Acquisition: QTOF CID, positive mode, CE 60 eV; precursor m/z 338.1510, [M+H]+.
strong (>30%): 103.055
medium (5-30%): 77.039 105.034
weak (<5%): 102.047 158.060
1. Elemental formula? C19H19N3O3
2. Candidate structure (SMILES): COC(=O)C1CCCc2c1cnn2Cc1ncc(-c2ccccc2)o1
